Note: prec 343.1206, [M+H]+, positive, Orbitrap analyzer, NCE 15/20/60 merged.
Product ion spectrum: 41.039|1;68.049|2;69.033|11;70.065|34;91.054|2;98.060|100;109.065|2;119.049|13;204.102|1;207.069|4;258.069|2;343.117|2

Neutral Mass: 342.1135
Diagnostic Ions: 70.065 = pyrrolinium (proline/pyrrolidine immonium)
Formula: C19H19ClN2O2
Rdbe: 11
Groups: amide; lactam; benzene ring; aryl chloride
Name: N-(3-chlorophenyl)-3-methyl-N-[(2-oxopyrrolidin-1-yl)methyl]benzamide
Smiles: c1ccc(C)cc1C(=O)N(CN1CCCC1=O)c1cccc(Cl)c1
